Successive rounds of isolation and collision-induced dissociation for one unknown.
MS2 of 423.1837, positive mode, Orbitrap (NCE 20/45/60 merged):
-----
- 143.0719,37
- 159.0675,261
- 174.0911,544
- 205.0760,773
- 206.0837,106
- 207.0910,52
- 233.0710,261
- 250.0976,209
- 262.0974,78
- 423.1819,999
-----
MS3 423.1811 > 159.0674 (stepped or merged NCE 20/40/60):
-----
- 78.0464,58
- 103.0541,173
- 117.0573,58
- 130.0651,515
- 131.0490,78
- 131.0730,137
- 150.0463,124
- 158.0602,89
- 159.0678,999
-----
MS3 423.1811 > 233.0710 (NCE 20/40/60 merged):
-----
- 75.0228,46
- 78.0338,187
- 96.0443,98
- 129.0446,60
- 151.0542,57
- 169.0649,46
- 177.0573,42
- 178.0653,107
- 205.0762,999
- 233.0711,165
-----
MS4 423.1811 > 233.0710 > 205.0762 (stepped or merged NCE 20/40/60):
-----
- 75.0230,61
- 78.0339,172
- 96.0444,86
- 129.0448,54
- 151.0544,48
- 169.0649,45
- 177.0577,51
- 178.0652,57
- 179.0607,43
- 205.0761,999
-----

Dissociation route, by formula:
C23H27N4O2S+ -(C15H20O2S)-> C8H7N4+
adduct: [M+H]+
formula: C23H26N4O2S
smiles: Cc1ccccc1-c1ccc(N2CCN(S(=O)(=O)CCc3ccccc3)CC2)nn1
